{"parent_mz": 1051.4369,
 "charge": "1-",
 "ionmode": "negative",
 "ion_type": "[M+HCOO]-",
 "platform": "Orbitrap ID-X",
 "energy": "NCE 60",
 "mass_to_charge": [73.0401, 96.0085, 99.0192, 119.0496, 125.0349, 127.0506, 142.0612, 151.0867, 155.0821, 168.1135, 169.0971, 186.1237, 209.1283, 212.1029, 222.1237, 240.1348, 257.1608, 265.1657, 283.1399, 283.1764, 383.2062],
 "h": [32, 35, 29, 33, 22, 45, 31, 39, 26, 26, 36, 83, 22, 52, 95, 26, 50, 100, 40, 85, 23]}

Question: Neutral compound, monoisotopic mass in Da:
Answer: 1006.4365
Question: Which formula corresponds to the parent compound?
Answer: C43H66N12O12S2
Question: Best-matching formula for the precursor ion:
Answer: C44H67N12O14S2-
Question: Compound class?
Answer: Amino acids, peptides, and analogues
Question: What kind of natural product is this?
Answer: Amino acids and Peptides > Oligopeptides
Question: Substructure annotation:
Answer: amide; lactam; phenol; primary amine; benzene ring; pyrrolidine
Question: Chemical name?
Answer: oxystin
Question: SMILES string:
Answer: CCC(C)C1NC(=O)C(Cc2ccc(O)cc2)NC(=O)C(N)CSSCC(C(=O)N2CCCC2C(=O)NC(CC(C)C)C(=O)NCC(N)=O)NC(=O)C(CC(N)=O)NC(=O)C(CCC(N)=O)NC1=O
Question: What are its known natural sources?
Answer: Oxystelma esculentum
